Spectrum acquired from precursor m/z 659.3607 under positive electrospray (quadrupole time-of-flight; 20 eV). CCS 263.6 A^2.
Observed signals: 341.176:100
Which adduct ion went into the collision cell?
[2M+Na]+
Determine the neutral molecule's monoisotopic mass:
318.1856
Which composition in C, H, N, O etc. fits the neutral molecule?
C17H23FN4O
RDBE:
8
